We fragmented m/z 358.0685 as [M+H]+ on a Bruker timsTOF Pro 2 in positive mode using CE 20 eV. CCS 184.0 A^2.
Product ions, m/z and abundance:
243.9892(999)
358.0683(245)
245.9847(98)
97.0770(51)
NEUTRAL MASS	357.0606
FORMULA	C17H15N3O2S2
RDBE	12
SMILES	c1(C(=O)N2CCNC(=O)CC2)ccc(-c2nc3ccccc3s2)s1
